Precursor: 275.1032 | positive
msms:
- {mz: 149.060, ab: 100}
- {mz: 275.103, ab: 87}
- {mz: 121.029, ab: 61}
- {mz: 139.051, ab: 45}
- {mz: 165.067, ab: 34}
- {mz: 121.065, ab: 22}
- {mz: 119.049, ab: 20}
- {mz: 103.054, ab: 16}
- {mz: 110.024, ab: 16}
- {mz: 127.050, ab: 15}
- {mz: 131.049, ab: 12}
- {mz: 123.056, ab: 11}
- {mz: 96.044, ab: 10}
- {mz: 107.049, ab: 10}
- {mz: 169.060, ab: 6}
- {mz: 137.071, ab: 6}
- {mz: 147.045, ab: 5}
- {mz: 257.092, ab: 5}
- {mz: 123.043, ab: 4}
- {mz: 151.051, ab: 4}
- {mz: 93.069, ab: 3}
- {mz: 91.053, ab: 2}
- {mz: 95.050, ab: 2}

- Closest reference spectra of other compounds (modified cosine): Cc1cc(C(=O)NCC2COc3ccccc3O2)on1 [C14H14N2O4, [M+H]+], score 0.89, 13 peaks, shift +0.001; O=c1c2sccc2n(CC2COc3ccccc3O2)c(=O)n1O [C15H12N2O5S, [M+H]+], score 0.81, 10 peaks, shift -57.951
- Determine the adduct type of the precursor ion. [M+H]+
- So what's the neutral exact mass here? 274.0954
- Formula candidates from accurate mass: C6H16ClFN6O3 (+1.0 ppm), C14H14N2O4 (+2.1 ppm), C9H15ClN6O2 (+5.2 ppm), C12H19FN2S2 (-5.3 ppm), C8H15N6O3P (+5.8 ppm); 33 CHNOPSFCl formulas within 10 ppm
- Deduce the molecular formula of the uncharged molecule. C14H14N2O4
- Major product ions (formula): 149.060 C9H9O2+, 139.051 C6H7N2O2+, 121.029 C7H5O2+
- Structure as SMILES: Cc1cc(C(=O)NCC2COc3ccccc3O2)no1
- Chemical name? N-[(2,3-dihydro-1,4-benzodioxin-2-yl)methyl]-5-methyl-1,2-oxazole-3-carboxamide
- Instrument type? Bruker timsTOF Pro 2
- Which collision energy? 20 eV
- Collision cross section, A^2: 157.9
